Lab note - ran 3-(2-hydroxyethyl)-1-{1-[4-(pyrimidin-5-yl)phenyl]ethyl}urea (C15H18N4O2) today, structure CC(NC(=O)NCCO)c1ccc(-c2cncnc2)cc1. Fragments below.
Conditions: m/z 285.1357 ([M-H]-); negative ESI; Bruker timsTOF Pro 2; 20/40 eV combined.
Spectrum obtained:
high [>30%]: 86.0256 [C3H4NO2-], 155.0620 [C10H7N2-], 224.0827 [C13H10N3O-]. mid [5-30%]: 285.1358 [C15H17N4O2-].
CCS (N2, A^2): 174.1
